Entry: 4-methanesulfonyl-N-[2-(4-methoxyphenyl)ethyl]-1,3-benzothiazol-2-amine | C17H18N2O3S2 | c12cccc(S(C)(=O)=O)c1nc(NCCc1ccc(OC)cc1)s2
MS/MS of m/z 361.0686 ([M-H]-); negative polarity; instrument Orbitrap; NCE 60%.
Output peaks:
m/z | RA % | ion
----- | ----- | -----
226.996 | 88 | C8H7N2O2S2-
224.980 | 48 | C8H5N2O2S2-
162.025 | 23 | C8H6N2S-
149.018 | 100 | C7H5N2S-
148.010 | 48 | C7H4N2S-
147.002 | 21 | C7H3N2S-
119.050 | 60 | C8H7O-
78.985 | 73 | CH3O2S-
